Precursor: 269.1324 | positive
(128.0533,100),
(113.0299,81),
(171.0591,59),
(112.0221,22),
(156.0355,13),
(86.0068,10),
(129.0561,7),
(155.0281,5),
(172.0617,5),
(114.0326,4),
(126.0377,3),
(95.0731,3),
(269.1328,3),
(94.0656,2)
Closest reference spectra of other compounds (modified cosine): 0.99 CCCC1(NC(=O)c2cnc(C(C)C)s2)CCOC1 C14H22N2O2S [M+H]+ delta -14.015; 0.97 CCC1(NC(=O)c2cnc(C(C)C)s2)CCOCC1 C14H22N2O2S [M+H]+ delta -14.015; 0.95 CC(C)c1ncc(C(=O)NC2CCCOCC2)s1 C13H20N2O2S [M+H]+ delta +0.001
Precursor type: [M+H]+
Candidate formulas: C10H21FN2O3S (-2.1 ppm), C13H20N2O2S (+2.1 ppm), C12H22ClFO3 (+3.6 ppm), C18H17FO (-4.5 ppm); 18 CHNOPSFCl formulas within 10 ppm
Molecular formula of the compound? C13H20N2O2S
What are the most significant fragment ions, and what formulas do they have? 171.0591 C7H11N2OS+; 156.0355 C6H8N2OS+; 128.0533 C6H10NS+; 113.0299 C5H7NS+; 112.0221 C5H6NS+
Anyone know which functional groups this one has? amide, thiazole
Give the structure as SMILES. CC(C)c1ncc(C(=O)NC2(C)CCCOC2)s1
Instrument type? Bruker timsTOF Pro 2
Collision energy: 40 eV
CCS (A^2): 168.4
